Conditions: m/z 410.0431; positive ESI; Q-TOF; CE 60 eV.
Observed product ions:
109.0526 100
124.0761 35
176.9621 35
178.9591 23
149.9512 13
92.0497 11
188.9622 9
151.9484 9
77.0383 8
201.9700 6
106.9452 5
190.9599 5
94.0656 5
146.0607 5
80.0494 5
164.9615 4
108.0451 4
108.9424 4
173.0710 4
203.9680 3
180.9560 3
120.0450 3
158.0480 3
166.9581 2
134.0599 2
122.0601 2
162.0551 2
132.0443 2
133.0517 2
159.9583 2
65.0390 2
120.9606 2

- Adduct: [M+H]+
- Calc. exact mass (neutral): 409.0345
- Identify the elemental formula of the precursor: C16H14Cl2N5O4+
- Product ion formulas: 176.9621 C5H3Cl2N2O+, 124.0761 C7H10NO+, 92.0497 C6H6N+
- State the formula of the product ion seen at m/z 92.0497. C6H6N+
- Name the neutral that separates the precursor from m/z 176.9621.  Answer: C11H11N3O3
- Do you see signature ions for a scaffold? 77.0383 = phenyl
- Give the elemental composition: C16H13Cl2N5O4
- rdbe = 12
- Identify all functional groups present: amide; methoxy; benzene ring; aryl chloride
- SMILES: c1ccc(NC(=O)Cc2noc(Cn3ncc(Cl)c(Cl)c3=O)n2)c(OC)c1
